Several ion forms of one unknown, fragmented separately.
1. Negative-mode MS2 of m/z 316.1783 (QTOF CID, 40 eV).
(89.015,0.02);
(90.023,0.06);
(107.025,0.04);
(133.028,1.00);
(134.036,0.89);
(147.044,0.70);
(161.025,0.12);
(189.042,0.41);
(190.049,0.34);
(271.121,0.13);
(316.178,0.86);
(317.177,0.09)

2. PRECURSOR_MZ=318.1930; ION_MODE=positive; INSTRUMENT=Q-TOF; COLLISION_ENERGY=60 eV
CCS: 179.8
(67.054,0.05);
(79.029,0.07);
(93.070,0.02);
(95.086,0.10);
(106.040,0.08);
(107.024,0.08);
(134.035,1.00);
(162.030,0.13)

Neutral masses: 317.1856 from 316.1783 as [M-H]-, 317.1857 from 318.1930 as [M+H]+.
Question: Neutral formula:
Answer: C16H23N5O2
Question: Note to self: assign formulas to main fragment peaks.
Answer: from the [M-H]- precursor, 271.121 C14H15N4O2-; 190.049 C8H6N4O2-; 189.042 C8H5N4O2-; 134.036 C6H4N3O-
Question: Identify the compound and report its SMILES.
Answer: CN(C)C1(CNC(=O)c2ccc3[nH]c(=O)[nH]c3n2)CCCCC1
